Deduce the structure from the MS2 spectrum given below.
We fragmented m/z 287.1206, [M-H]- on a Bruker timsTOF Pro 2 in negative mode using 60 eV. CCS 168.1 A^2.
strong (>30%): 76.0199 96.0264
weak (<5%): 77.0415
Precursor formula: C16H16FN2O2-
Determine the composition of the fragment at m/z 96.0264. C5H3FN-
Candidate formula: C16H17FN2O2
How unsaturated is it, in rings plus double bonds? 9
Detected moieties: amide; alcohol; benzene ring; pyridine; aryl fluoride
Q: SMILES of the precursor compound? C(O)CCC(NC(=O)c1cncc(F)c1)c1ccccc1
Structure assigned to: 5-fluoro-N-(4-hydroxy-1-phenylbutyl)pyridine-3-carboxamide
